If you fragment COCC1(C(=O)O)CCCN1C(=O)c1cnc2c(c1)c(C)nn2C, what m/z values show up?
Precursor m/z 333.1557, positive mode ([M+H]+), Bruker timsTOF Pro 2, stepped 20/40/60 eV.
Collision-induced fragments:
Ion m/z:
105.045; 114.092; 119.061; 146.072; 174.068; 176.083; 301.131; 333.157
INTENSITY:
0.024; 0.087; 0.047; 0.213; 1.000; 0.049; 0.080; 0.191
Collision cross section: 179.2
